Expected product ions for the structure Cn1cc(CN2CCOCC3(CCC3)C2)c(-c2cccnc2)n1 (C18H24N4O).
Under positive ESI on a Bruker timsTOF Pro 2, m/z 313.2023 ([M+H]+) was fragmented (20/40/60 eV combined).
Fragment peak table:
- [105.046,7] "C6H5N2+"
- [117.057,3]
- [131.061,17] "C8H7N2+"
- [142.054,5] "C9H6N2+"
- [143.061,14] "C9H7N2+"
- [145.077,8]
- [155.060,3] "C10H7N2+"
- [157.063,8]
- [172.087,100] "C10H10N3+"
- [174.101,5]
- [313.202,7] "C18H25N4O+"
